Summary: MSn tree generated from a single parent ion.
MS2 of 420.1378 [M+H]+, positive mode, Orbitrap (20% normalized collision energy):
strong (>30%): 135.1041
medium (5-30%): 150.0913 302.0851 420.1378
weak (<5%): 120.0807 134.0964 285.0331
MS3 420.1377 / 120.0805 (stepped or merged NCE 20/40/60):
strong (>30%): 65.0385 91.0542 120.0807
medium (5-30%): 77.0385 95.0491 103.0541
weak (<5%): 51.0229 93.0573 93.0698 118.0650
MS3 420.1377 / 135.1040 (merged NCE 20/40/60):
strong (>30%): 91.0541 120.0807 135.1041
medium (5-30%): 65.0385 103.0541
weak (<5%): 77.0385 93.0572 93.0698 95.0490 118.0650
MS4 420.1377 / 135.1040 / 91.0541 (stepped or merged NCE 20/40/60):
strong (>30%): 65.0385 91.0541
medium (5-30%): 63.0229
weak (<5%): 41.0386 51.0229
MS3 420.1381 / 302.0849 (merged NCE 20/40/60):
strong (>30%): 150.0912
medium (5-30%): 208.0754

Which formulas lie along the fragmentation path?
C23H22N3O3S+, minus C15H12N2O3S gives C8H10N+
C23H22N3O3S+, minus C14H9N2O3S gives C9H13N+, minus C2H6N gives C7H7+
Q: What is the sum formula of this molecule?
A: C23H21N3O3S
Q: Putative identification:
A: N-(2-ETHYLPHENYL)-N-METHYL-2-(3-PHENYL-1,2,4-OXADIAZOL-5-YL)BENZENE-1-SULFONAMIDE
Q: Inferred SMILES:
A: CCc1ccccc1N(C)S(=O)(=O)c1ccccc1-c1nc(-c2ccccc2)no1
